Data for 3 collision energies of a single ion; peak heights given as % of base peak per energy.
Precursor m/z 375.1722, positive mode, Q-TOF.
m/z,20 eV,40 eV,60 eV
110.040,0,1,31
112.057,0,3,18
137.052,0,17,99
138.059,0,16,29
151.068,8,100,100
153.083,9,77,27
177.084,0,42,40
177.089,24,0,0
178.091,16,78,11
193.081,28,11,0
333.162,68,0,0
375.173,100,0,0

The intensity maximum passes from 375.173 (C20H24FN2O4+) at low energy to 151.068 (C8H8FN2+) at high energy.
Q: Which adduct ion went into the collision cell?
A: [M+H]+
Q: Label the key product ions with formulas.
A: 333.162 C18H22FN2O3+, 178.091 C10H11FN2+, 177.084 C10H10FN2+, 153.083 C8H10FN2+, 151.068 C8H8FN2+, 137.052 C7H6FN2+, 112.057 C6H7FN+, 110.040 C6H5FN+
Q: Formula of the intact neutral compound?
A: C20H23FN2O4
Q: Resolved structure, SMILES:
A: CCOc1ccc(OCC(O)CN2CCC(=O)Nc3cc(F)ccc32)cc1
